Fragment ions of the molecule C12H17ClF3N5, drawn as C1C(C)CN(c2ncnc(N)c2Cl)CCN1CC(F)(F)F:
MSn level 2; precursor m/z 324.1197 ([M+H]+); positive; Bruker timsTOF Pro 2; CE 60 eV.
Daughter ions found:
- [171.044,51]
- [157.028,100]
- [144.033,42]
- [143.025,30]
- [130.017,31]
- [127.006,49]
- [110.022,29]
- [100.991,38]
CCS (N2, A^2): 162.6
